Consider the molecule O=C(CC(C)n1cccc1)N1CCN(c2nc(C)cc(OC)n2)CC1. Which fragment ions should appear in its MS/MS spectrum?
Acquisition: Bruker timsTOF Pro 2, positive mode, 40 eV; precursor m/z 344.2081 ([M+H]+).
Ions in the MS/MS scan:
mz <- c(78.034, 94.066, 123.056, 140.083, 166.098, 192.114, 193.110, 209.141, 235.119, 277.165)
intensity <- c(4, 100, 3, 6, 61, 9, 7, 29, 21, 3)
Ion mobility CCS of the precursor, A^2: 177.4
